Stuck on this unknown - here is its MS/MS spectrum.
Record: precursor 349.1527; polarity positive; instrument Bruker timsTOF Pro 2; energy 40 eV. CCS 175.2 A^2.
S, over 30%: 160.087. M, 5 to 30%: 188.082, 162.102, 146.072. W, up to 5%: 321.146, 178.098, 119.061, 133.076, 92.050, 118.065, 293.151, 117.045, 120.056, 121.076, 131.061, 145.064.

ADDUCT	[M+H]+
PRECURSOR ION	C17H17N8O+
FORMULA	C17H16N8O
RDBE	14
SMILES	Cc1cc(C(=O)Nc2cccc(-n3cnnn3)c2)c2c(C)nn(C)c2n1
